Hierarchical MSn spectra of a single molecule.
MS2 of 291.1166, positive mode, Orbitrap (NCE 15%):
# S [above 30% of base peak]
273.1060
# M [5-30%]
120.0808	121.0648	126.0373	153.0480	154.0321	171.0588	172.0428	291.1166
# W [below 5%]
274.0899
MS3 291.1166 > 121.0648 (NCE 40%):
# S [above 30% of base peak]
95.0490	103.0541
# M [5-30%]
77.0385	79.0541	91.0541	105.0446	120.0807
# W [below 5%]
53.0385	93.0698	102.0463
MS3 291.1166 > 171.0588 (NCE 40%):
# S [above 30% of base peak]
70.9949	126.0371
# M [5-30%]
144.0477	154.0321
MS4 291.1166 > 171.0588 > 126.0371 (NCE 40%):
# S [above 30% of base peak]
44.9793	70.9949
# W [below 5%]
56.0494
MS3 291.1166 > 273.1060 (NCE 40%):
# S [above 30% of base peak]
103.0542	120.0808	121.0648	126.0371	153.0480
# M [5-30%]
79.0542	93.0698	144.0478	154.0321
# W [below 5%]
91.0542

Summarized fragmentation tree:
C15H19N2O2S+ -(C7H10N2OS)-> C8H9O+
C15H19N2O2S+ -(C8H8O)-> C7H11N2OS+ -(CH3NO)-> C6H8NS+
C15H19N2O2S+ -(H2O)-> C15H17N2OS+
{"adduct": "[M+H]+", "formula": "C15H18N2O2S", "smiles": "CCc1nc(CC(=O)NC(CO)c2ccccc2)cs1"}
